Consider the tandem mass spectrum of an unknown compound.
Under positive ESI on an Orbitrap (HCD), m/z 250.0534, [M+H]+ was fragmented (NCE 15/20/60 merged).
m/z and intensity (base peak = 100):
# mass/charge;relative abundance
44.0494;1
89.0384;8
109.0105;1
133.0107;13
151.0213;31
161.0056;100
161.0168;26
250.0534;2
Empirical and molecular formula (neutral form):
C12H11NO3S
Connectivity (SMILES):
CC(NC(=O)c1ccc2sccc2c1)C(=O)O
